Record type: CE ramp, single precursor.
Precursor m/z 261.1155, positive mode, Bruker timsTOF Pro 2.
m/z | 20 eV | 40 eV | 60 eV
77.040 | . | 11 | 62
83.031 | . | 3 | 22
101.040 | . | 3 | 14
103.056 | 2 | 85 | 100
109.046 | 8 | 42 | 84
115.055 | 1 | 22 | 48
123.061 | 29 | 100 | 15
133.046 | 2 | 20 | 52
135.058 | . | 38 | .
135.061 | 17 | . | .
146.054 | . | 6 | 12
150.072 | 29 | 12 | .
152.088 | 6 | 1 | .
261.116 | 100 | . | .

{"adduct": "[M+H]+", "fragments": "150.072 C9H9FN+, 135.061 C9H8F+, 133.046 C9H6F+, 123.061 C8H8F+, 109.046 C7H6F+", "formula": "C13H13FN4O", "smiles": "O=C(Cn1ccnn1)NC1CC1c1ccc(F)cc1", "name": "N-[(1R,2S)-2-(4-fluorophenyl)cyclopropyl]-2-(1H-1,2,3-triazol-1-yl)acetamide"}
